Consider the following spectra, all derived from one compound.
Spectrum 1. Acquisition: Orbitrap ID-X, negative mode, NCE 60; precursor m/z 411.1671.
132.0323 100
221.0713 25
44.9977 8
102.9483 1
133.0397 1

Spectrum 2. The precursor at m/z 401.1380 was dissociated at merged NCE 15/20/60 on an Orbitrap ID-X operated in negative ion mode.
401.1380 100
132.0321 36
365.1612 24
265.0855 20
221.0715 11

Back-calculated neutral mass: 366.1689 from 411.1671 as [M+HCOO]-; 366.1686 from 401.1380 as [M+Cl]-.
formula	C20H22N4O3
fragments	from the [M+Cl]- precursor, 365.1612 C20H21N4O3-
smiles	O=C(NCc1ccccc1)Nc1ccc2onc(CN3CCOCC3)c2c1
